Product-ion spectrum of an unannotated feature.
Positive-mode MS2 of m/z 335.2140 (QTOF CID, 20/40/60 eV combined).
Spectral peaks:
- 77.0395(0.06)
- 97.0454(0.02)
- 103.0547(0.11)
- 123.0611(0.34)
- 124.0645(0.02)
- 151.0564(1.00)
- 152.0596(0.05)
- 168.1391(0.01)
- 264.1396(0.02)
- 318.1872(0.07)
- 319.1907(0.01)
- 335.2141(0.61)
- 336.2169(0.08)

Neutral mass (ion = [M+H]+): 335.2140 - 1.0073 = 334.2067 Da.
Q: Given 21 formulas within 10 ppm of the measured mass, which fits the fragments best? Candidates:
C12H27FN8S +1.1 ppm, 89%
C11H26N8O4 -2.9 ppm, 82%
C19H27FN2O2 +3.2 ppm, 94%
C24H27F -8.8 ppm, 86%
C19H27FN2O2 explains the most fragment signal, so it is taken as the formula (+3.2 ppm, 7 rings plus double bonds).
Formulas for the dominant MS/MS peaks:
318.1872 C19H25FNO2+, loss of ammonia (H3N)
151.0564 C9H8FO+, loss of C10H20N2O
123.0611 C8H8F+, loss of C11H20N2O2
103.0547 C8H7+, loss of C11H21FN2O2
Substructure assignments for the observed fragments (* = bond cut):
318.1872 *C1CCOC(C2CCN(C(=O)c3cc(C)c(F)c(C)c3)CC2)C1
151.0564 *C(=O)c1cc(C)c(F)c(C)c1
123.0611 *c1cc(C)c(F)c(C)c1
103.0547 *c1cc(C)c(*)c(C)c1
Candidate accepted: Cc1cc(C(=O)N2CCC(C3CC(N)CCO3)CC2)cc(C)c1F, C19H27FN2O2.
